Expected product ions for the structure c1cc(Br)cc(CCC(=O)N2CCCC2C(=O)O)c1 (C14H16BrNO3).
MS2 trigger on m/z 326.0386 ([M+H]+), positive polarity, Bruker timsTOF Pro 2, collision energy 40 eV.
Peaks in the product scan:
70.0660/43 <C4H8N+>;
78.0465/2 <C6H6+>;
103.0550/5 <C8H7+>;
104.0624/65 <C8H8+>;
116.0714/65 <C5H10NO2+>;
168.9654/25 <C7H6Br+>;
182.9811/100 <C8H8Br+>
